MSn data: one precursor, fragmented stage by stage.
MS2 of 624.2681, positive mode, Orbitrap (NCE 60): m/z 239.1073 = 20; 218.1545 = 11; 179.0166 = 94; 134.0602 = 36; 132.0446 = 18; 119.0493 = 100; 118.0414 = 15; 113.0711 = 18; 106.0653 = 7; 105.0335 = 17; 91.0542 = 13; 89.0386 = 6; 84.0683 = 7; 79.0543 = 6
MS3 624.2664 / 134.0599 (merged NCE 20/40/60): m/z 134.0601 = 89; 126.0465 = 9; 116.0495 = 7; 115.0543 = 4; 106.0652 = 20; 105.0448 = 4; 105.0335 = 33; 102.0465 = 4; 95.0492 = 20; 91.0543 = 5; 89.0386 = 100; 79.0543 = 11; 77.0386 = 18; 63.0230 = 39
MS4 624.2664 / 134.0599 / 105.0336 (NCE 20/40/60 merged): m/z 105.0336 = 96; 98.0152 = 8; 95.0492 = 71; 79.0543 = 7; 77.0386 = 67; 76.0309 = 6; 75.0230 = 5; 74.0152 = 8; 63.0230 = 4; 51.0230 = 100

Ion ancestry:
C32H42N5O4S2+, minus C24H34N4O3S2 gives C8H8NO+, minus CH3N gives C7H5O+
Question: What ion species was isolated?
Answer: [M+H]+
Question: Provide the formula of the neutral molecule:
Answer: C32H41N5O4S2
Question: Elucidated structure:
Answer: c1(C(=O)Nc2ncc(Sc3cc(C(=O)N4CCN(C(C)=O)CC4)c(OC)cc3C)s2)ccc(CNC(C)C(C)(C)C)cc1
